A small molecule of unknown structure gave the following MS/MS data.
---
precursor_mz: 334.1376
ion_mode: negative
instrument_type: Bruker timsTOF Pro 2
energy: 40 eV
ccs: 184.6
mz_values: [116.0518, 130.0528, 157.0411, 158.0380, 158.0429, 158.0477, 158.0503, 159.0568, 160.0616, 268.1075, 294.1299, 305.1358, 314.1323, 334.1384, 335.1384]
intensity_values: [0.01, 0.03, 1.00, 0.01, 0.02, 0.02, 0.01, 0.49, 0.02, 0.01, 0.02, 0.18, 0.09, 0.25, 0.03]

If [M-H]- is correct, the neutral compound is 334.1376 + 1.0073 = 335.1449 Da.
10 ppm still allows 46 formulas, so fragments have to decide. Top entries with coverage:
C17H19F2N3O2 +1.0 ppm, 98%
C15H24F2NO3P -3.9 ppm, 96%
C20H18FN3O +4.4 ppm, 97%
C17H22FN3OS -5.6 ppm, 97%
Tie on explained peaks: C17H19F2N3O2 vs C20H18FN3O. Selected C17H19F2N3O2 at +1.0 ppm, RDBE 9.
Explained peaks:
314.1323 C17H17FN3O2-, loss of hydrogen fluoride (FH)
305.1358 C16H17F2N3O-, loss of CHO
159.0568 C9H7N2O-, loss of C8H11F2NO
157.0411 C9H5N2O-, loss of C8H13F2NO
130.0528 C8H6N2-, loss of C9H12F2NO2
Bond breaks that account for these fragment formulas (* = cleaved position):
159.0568 *Nc1ccc(-c2cnco2)cc1
157.0411 *Nc1ccc(-c2cnco2)cc1
The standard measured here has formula C17H19F2N3O2 and structure O=C(Nc1ccc(-c2cnco2)cc1)C1CCN(CC(F)F)CC1.
